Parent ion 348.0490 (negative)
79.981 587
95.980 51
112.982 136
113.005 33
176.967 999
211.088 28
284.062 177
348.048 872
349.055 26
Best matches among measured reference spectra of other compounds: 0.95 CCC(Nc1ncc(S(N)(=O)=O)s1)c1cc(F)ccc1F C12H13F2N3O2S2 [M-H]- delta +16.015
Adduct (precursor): [M-H]-
Suggest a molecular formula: C15H15N3O3S2
Which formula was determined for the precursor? C15H14N3O3S2-
Major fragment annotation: 95.980 C3N2S-; 79.981 H2NO2S-
Propose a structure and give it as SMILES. c1nc(NCc2c(OC)ccc3ccccc23)sc1S(N)(=O)=O
Instrument: Bruker timsTOF Pro 2
Energy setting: 20 eV
CCS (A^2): 181.7
